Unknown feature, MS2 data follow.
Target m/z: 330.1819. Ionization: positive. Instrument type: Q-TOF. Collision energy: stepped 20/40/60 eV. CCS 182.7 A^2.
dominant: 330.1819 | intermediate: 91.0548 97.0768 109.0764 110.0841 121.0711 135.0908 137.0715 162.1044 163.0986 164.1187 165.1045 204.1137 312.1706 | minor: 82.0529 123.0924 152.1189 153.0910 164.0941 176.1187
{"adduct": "[M+H]+", "formula": "C18H23N3O3", "smiles": "CCn1ccnc1C1OCCC1NC(=O)COc1ccc(C)cc1"}
